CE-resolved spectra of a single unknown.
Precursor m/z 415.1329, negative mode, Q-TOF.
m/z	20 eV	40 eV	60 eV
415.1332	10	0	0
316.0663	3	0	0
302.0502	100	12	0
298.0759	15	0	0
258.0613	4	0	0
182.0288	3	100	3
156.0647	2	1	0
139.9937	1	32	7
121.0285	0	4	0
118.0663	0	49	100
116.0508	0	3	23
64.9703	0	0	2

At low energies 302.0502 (C15H12NO4S-) dominates the spectrum; 118.0663 (C8H8N-) does so at high energies.
Adduct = [M-H]-
Fragments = 302.0502 C15H12NO4S-; 298.0759 C13H16NO5S-; 182.0288 C8H8NO2S-; 139.9937 C6H4O2S-; 118.0663 C8H8N-; 116.0508 C8H6N-
Formula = C21H24N2O5S
Smiles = CC(C)CNC(=O)COC(=O)c1cccc(S(=O)(=O)N2CCc3ccccc32)c1
Name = [(2-methylpropyl)carbamoyl]methyl 3-(2,3-dihydro-1H-indole-1-sulfonyl)benzoate
